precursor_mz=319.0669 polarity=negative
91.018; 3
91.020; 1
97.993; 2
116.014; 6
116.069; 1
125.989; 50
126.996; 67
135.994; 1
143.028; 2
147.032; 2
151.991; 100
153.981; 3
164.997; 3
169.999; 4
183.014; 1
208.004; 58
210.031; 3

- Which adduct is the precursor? [M-H]-
- Candidate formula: C13H15ClF2N2O3
- Give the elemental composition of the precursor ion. C13H14ClF2N2O3-
- Key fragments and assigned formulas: 151.991 C7H3ClNO-; 126.996 C6H4ClO-; 116.014 C7H2NO-
- Resolved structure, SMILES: c1cc(Cl)cc(C(=O)NC(C(N)=O)C(C)C)c1OC(F)F
- Instrument: Bruker timsTOF Pro 2
- Which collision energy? 60 eV
- Collision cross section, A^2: 166.8
